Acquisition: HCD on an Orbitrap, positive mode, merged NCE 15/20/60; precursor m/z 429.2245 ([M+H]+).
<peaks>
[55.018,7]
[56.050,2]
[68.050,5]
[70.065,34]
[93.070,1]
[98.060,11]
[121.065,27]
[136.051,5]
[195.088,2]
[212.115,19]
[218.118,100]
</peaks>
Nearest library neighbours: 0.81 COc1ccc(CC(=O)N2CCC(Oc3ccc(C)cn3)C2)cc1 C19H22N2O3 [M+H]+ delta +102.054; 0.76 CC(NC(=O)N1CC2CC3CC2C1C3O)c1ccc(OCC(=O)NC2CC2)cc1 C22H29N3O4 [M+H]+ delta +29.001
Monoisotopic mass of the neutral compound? 428.2172
Composition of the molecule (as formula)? C21H28N6O4
Annotation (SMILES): CNC(=O)Cn1nc(NC(=O)NC(C)c2ccc(OCC(=O)NC3CC3)cc2)cc1C
